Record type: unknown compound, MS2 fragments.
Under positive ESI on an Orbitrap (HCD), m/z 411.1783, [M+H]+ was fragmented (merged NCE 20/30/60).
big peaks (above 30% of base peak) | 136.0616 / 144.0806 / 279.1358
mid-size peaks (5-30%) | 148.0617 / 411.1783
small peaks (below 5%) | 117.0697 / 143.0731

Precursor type [M+H]+; M(neutral) = 411.1783 - 1.0073 = 410.1710 Da.
Accurate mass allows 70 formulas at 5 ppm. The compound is C20H22N6O4 (+1.9 ppm, 13 rings plus double bonds).
Given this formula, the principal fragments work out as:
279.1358 C15H15N6+, loss of an anhydropentose (C5H8O4)
148.0617 C6H6N5+, loss of C14H17NO4
144.0806 C10H10N+, loss of C10H13N5O4
136.0616 C5H6N5+, loss of C15H17NO4; protonated adenine
Identification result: A2AR-agonist-1 (C20H22N6O4) with SMILES OCC1OC(n2cnc3c(NCCc4c[nH]c5ccccc45)ncnc32)C(O)C1O.
